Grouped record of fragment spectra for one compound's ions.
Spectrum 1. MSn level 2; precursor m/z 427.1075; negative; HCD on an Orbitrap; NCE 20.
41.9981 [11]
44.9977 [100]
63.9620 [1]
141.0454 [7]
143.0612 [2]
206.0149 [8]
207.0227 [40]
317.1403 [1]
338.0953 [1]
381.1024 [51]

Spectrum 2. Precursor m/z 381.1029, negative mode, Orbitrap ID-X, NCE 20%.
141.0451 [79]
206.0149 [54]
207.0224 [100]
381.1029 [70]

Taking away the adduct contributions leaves 382.1093 from 427.1075 as [M+HCOO]-; 382.1102 from 381.1029 as [M-H]-.
formula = C19H18N4O3S
fragments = from the [M+HCOO]- precursor, 381.1024 C19H17N4O3S-, 207.0227 C9H7N2O2S-, 206.0149 C9H6N2O2S-, 41.9981 CNO-
smiles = NC(=O)C1CCN(S(=O)(=O)c2cnn(-c3ccccc3)c2)c2ccccc21
